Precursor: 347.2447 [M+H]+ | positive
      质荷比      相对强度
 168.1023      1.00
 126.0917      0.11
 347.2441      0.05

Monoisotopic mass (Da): 346.2369. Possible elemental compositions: C19H30N4O2 (+1.6 ppm), C9H28F2N10O2 (+2.7 ppm), C18H34O6 (+5.4 ppm), C14H28F2N8 (-8.9 ppm), C19H35FO2S (+9.4 ppm); 17 CHNOPSFCl formulas within 10 ppm. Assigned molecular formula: C19H30N4O2. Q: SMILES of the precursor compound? CC(=O)N1CCCCC1CC(=O)N1CCCC1c1c(C)nn(C)c1C. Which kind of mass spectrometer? Bruker timsTOF Pro 2. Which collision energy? 20 eV. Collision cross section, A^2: 179.7.
